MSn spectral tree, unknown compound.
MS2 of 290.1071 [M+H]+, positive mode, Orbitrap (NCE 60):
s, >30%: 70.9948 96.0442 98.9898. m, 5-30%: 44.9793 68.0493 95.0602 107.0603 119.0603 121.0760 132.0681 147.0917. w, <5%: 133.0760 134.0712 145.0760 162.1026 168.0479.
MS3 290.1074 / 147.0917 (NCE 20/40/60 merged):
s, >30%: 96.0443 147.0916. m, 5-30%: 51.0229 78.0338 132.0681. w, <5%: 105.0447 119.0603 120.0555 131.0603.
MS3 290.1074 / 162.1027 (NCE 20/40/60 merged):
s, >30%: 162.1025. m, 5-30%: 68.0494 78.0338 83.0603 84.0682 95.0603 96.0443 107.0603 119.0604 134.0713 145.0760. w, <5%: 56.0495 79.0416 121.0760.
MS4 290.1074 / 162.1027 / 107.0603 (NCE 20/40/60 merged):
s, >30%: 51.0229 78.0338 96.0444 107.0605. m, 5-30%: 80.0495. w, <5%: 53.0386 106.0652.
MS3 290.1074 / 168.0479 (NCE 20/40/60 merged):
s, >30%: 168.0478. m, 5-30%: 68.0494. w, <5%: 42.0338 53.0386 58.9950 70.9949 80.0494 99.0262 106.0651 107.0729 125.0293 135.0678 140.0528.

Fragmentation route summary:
C13H16N5OS+, minus C4H5N3OS gives C9H11N2+
C13H16N5OS+, minus C4H4N2OS gives C9H12N3+, minus C3H5N gives C6H7N2+
Formula	C13H15N5OS
Smiles	Cc1nnsc1C(=O)N1CCN(c2ccccn2)CC1
